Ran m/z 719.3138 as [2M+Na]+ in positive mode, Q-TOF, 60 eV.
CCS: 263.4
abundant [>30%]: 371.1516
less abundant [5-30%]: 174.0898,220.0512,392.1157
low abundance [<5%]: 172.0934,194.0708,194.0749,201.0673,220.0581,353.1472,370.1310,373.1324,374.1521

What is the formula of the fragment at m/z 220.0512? C8H11N3NaOS+
Elemental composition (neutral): C17H24N4O2S
Total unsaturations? 8
Propose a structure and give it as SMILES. c1ccc(CC(CO)NC(=O)NCc2nnc(C(C)(C)C)s2)cc1
